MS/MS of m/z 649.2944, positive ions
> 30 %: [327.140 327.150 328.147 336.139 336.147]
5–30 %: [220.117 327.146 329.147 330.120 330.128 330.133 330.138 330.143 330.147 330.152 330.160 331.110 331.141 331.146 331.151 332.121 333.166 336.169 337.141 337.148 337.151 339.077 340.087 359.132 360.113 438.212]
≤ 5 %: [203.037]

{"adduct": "[2M+Na]+", "neutral_mass": "313.1539", "formula": "C16H19N5O2", "rdbe": "10", "groups": "amide, furan, pyrimidine", "smiles": "Cc1ccc(CN(C)C(=O)Cc2c(C)nc3ncnn3c2C)o1", "instrument": "Bruker timsTOF Pro 2", "collision_energy": "20/40/60 eV combined", "ccs": "248.0"}
